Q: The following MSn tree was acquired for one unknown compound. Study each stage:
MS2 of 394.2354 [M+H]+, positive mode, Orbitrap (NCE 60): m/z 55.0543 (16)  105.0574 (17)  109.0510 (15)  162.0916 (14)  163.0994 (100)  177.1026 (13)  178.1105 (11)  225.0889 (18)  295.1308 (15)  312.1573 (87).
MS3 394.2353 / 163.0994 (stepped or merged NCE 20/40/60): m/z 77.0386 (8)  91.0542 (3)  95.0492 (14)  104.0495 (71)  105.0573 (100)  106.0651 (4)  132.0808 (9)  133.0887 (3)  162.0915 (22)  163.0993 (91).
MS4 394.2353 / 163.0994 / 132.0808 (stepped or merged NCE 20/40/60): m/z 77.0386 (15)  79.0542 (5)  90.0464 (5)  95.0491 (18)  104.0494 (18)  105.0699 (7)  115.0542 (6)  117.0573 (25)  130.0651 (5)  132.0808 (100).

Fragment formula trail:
C21H28N7O+, minus C11H15N6 gives C10H13NO+, minus CH3O gives C9H10N+
FORMULA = C21H27N7O
SMILES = C1CN(c2ccc(Nc3nc(NC4CCCCC4)c4[nH]cnc4n3)cc2)CCO1
NAME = Reversine
